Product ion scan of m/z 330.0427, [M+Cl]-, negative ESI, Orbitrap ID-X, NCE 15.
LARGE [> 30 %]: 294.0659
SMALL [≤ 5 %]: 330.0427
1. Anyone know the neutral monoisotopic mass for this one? 295.0733
2. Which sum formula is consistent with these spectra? C14H9F4N3
3. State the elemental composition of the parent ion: C14H9ClF4N3-
4. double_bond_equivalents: 10
5. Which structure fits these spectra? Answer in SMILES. N#Cc1ccc(NCc2cc(F)cc(C(F)(F)F)c2)cn1
